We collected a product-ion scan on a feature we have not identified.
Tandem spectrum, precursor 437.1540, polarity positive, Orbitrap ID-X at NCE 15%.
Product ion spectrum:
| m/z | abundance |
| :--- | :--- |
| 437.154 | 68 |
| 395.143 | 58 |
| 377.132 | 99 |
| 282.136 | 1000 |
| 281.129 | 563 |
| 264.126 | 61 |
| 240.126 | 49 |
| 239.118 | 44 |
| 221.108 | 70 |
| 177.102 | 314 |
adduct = [M+H]+
formula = C24H24N2O4S
groups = amide, ketone, aniline nitrogen, sulfonamide, benzene ring
smiles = CC(=O)Nc1ccc(C)cc1N(CC(=O)c1ccccc1)S(=O)(=O)c1ccc(C)cc1
